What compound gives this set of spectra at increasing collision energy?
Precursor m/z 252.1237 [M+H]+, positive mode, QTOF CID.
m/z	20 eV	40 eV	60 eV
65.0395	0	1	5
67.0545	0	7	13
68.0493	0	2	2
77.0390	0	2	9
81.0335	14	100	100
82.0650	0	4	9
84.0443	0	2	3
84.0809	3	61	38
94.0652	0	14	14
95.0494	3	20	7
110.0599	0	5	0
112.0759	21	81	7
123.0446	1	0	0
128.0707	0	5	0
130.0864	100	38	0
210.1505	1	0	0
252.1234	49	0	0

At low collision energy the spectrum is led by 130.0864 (C6H12NO2+); at high energy, 81.0335 (C5H5O+) takes over.
Which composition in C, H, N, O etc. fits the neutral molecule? C13H17NO4. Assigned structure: O=C(O)C1CCN(C(=O)CCc2ccco2)CC1.
